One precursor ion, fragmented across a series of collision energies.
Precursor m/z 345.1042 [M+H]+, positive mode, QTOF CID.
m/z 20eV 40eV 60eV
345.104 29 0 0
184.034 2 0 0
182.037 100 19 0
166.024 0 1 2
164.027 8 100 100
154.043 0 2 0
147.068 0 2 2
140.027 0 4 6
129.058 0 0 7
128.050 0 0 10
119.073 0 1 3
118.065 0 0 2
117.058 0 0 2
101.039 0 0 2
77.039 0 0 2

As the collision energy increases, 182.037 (C9H9ClNO+) gives way to 164.027 (C9H7ClN+) as the dominant ion.
{"formula": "C15H21ClN2O3S", "name": "4-[5-chloro-2-(ethylamino)benzoyl]-7-methyl-1lambda6,4-thiazepane-1,1-dione", "smiles": "c1(Cl)ccc(NCC)c(C(=O)N2CCC(C)S(=O)(=O)CC2)c1"}
